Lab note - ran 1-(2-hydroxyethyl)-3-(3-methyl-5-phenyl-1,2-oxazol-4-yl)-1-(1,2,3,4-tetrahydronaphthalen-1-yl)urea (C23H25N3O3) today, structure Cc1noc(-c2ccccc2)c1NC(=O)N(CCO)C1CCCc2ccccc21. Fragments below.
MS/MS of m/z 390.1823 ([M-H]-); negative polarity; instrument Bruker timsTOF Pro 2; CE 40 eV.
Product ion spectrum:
Tall: 160.0400,132.0452,156.0815. Medium: 173.0717,172.0643,131.0372,244.1142,262.1219,199.0499,77.0388,104.0493,200.0590,124.0518,172.1134. Short: 86.0243,171.0571,144.0811,184.0864,146.0601.
CCS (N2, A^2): 208.8
